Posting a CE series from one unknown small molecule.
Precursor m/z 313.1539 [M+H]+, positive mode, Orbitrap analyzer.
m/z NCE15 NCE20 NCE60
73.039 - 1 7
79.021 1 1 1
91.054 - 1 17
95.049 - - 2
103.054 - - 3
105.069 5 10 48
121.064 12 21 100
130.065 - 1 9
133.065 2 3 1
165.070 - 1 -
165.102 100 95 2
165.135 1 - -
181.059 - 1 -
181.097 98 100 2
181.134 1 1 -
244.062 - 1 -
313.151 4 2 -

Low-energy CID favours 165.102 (C9H13N2O+), whereas high-energy CID favours 121.064 (C8H9O+).
- Deduce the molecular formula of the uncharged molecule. C18H20N2O3
- Resolved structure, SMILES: COc1ccc(CC(=O)NNC(=O)CCc2ccccc2)cc1
- Chemical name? N'-[(4-methoxyphenyl)acetyl]-3-phenylpropanohydrazide
